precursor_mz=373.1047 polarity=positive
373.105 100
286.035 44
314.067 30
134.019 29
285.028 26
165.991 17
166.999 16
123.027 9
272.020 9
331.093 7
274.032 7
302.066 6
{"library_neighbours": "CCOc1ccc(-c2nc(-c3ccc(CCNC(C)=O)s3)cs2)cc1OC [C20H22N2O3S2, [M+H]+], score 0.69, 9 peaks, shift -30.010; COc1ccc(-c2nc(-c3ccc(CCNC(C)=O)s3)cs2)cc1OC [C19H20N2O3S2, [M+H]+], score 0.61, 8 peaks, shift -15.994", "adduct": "[M+H]+", "formula": "C19H20N2O2S2", "fragments": "331.093 C17H19N2OS2+; 314.067 C17H16NOS2+; 302.066 C16H16NOS2+; 286.035 C15H12NOS2+; 285.028 C15H11NOS2+; 272.020 C14H10NOS2+", "neutral_losses": "C2H2O (ketene) to 331.093", "smiles": "CCOc1ccccc1-c1nc(-c2ccc(CCNC(C)=O)s2)cs1", "instrument": "Bruker timsTOF Pro 2", "collision_energy": "stepped 20/40/60 eV", "ccs": "183.6"}
